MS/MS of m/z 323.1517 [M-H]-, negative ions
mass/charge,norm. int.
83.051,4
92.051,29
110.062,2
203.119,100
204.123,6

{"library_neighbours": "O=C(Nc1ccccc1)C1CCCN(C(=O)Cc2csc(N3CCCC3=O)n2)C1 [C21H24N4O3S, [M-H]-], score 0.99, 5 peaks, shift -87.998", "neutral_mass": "324.1586", "formula": "C18H20N4O2", "smiles": "O=C(Nc1ccccc1)C1CCCN(C(=O)Nc2ccncc2)C1", "instrument": "Bruker timsTOF Pro 2", "collision_energy": "20/40/60 eV combined", "ccs": "176.5"}
